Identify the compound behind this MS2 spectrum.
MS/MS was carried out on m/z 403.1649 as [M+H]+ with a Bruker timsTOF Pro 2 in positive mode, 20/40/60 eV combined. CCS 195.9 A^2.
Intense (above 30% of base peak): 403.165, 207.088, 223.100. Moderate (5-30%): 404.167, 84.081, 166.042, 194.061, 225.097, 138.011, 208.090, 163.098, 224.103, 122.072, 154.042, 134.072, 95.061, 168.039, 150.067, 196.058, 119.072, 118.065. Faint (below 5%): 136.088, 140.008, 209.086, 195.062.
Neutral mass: 402.1571
What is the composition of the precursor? C19H24ClN6O2+
For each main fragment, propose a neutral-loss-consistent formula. 223.100 C12H16ClN2+; 207.088 C9H11N4O2+; 166.042 C9H9ClN+; 138.011 C7H5ClN+; 84.081 C5H10N+
What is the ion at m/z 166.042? C9H9ClN+
Mass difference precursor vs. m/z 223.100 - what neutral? C7H8N4O2
Elemental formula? C19H23ClN6O2
From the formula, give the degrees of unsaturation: 11
Identify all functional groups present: tertiary amine; aniline nitrogen; benzene ring; piperazine; imidazole; pyrimidine; aryl chloride
Elucidated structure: Cn1c(=O)c2c(ncn2CCN2CCN(c3ccccc3Cl)CC2)n(C)c1=O
